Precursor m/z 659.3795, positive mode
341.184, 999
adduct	[2M+Na]+
formula	C18H26N2O3
instrument	Bruker timsTOF Pro 2
collision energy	20 eV
ccs	254.6
